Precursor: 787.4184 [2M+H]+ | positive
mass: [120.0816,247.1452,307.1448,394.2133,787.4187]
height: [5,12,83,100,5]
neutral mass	393.2052
formula	C23H27N3O3
smiles	Cc1ccc(N2CCC(Nc3cccc(C(=O)N4CCOCC4)c3C)C2=O)cc1
instrument	Bruker timsTOF Pro 2
collision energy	stepped 20/40/60 eV
ccs	285.7
